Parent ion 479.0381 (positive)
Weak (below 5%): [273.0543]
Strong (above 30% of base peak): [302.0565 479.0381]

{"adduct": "[M+H]+", "neutral_mass": "478.0314", "formula": "C20H13ClF2N4O4S", "rdbe": "15", "groups": "methoxy, sulfonamide, benzene ring, pyridine, pyrimidine, aryl fluoride, aryl chloride", "smiles": "COc1ncc(-c2ccc3ncc(Cl)c(=O)n3c2)cc1NS(=O)(=O)c1ccc(F)cc1F", "name": "PI3K/mTOR Inhibitor-2", "instrument": "Orbitrap ID-X", "collision_energy": "NCE 20%"}
